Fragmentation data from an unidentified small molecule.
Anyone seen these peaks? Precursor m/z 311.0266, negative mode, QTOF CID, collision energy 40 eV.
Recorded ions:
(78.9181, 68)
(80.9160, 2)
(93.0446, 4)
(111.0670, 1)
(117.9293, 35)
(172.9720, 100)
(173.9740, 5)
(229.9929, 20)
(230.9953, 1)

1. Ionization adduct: [M-H]-
2. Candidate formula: C10H13BrN6O
3. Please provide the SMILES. CCc1n[nH]c(C(=O)N(C)Cc2nnc[nH]2)c1Br
